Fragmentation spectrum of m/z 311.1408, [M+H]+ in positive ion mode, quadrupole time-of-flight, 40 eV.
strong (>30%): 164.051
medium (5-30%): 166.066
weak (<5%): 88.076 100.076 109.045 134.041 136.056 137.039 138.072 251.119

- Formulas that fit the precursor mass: C15H19FN2O4 (+2.1 ppm), C10H20ClFN6O2 (+4.8 ppm), C8H22N8OS2 (-7.3 ppm); 38 CHNOPSFCl formulas within 10 ppm
- Identify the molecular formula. C15H19FN2O4
- Calculated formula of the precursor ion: C15H20FN2O4+
- Annotate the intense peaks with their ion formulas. 166.066 C9H9FNO+, 164.051 C9H7FNO+, 100.076 C5H10NO+
- Give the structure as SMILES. COC(=O)c1cc(F)c(C)c(NCC(=O)N2CCOCC2)c1
